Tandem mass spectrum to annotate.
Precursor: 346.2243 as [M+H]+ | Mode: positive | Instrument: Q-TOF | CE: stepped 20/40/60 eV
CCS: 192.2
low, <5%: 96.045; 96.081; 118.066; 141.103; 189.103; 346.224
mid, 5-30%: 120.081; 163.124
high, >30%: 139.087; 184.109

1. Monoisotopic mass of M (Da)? 345.2165
2. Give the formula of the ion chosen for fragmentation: C18H28N5O2+
3. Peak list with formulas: 184.109 C8H14N3O2+, 163.124 C10H15N2+, 139.087 C7H11N2O+, 120.081 C8H10N+, 96.081 C6H10N+
4. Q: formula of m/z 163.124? C10H15N2+
5. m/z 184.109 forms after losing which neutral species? C10H14N2
6. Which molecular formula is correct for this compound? C18H27N5O2
7. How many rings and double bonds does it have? 8
8. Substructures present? amide, tertiary amine, aniline nitrogen, urea, benzene ring, piperidine, piperazine
9. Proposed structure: NC(=O)CN1CCC(NC(=O)N2CCN(c3ccccc3)CC2)CC1
